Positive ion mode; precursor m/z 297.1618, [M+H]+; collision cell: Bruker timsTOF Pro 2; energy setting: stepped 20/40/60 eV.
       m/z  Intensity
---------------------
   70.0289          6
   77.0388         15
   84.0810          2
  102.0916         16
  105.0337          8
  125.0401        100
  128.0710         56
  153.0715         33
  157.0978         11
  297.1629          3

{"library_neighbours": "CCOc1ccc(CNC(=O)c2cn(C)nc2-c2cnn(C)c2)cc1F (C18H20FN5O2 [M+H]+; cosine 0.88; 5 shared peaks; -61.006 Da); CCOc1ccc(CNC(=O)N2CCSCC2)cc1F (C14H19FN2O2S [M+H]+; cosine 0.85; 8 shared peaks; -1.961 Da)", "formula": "C15H21FN2O3", "fragments": "153.0715 C9H10FO+; 128.0710 C6H10NO2+; 125.0401 C7H6FO+; 102.0916 C5H12NO+; 77.0388 C6H5+", "groups": "urea, benzene ring, morpholine, aryl fluoride", "name": "N-[(4-ethoxy-3-fluorophenyl)methyl]-2-methylmorpholine-4-carboxamide", "smiles": "c1(OCC)ccc(CNC(=O)N2CCOC(C)C2)cc1F"}
